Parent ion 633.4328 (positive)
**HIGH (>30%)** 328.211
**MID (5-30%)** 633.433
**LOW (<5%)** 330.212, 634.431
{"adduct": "[2M+Na]+", "neutral_mass": "305.2216", "formula": "C16H27N5O", "fragments": "328.211 C16H27N5NaO+", "instrument": "Bruker timsTOF Pro 2", "collision_energy": "20 eV", "ccs": "278.8"}
